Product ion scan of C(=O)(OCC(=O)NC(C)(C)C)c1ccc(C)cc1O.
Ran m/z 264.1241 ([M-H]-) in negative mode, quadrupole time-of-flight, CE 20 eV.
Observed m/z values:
| Ion m/z | intensity % |
| :--- | :--- |
| 264.1250 | 23 |
| 206.1187 | 28 |
| 165.0556 | 4 |
| 151.0401 | 100 |
| 130.0870 | 3 |
| 107.0508 | 7 |
| 75.0090 | 2 |
Ion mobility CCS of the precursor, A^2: 163.5
